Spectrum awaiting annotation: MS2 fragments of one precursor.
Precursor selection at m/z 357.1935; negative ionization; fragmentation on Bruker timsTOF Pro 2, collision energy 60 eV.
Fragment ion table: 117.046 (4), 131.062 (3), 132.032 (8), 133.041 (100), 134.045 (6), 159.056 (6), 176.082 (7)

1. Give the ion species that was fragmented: [M-H]-
2. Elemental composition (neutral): C19H26N4O3
3. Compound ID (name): 4-(cyclobutylmethyl)-N-[2-(2-oxo-2,3-dihydro-1H-1,3-benzodiazol-1-yl)ethyl]morpholine-3-carboxamide
4. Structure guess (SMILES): O=C(NCCn1c(=O)[nH]c2ccccc21)C1COCCN1CC1CCC1
